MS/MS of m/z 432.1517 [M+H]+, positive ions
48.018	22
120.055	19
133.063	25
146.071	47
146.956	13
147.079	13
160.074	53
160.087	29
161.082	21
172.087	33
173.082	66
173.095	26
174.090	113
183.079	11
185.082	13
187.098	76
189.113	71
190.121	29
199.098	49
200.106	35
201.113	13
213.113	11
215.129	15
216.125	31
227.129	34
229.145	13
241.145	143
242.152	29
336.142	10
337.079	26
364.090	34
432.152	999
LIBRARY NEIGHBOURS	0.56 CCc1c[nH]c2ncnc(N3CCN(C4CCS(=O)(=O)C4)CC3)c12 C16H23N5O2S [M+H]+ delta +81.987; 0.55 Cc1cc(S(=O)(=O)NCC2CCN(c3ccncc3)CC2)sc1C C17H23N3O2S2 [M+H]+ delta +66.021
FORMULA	C20H25N5O2S2
FRAGMENTS	241.145 C14H17N4+, 189.113 C10H13N4+, 187.098 C10H11N4+, 174.090 C9H10N4+, 173.082 C9H9N4+
CLASS	Organoheterocyclic compounds > Pyridines and derivatives
GROUPS	sulfonamide, pyridine, piperidine, thiophene
SMILES	C1CCCC1NC1=Nc2ncccc2NC12CCCN(S(=O)(=O)c1cccs1)C2
NAME	(Chimeric precursor selection)
INSTRUMENT	Orbitrap ID-X
COLLISION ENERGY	stepped or merged NCE 20/60
